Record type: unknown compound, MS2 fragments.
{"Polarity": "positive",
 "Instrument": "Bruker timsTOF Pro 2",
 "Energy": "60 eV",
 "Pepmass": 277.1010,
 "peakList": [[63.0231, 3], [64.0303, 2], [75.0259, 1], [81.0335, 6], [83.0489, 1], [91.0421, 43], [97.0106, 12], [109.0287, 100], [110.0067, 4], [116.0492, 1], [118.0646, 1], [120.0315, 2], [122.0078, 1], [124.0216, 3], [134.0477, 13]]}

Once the [M+H]+ adduct is accounted for, M = 277.1010 - 1.0073 = 276.0937 Da.
Taking C14H16N2O2S from the 36 candidates at 10 ppm (+1.7 ppm error, RDBE 8).
Product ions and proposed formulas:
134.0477 C7H6N2O+, loss of C7H11OS
109.0287 C6H5O2+, loss of C8H12N2S
91.0421 C6H5N+, loss of C8H12NO2S
81.0335 C5H5O+, loss of C9H12N2OS
Possible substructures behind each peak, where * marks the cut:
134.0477 *Cc1ccnc(NC(*)=O)c1
109.0287 *C(=O)c1occc1C
91.0421 *Cc1ccnc(*)c1
81.0335 *c1occc1C
Answer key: N-{4-[(ethylsulfanyl)methyl]pyridin-2-yl}-3-methylfuran-2-carboxamide (C14H16N2O2S); SMILES CCSCc1ccnc(NC(=O)c2occc2C)c1
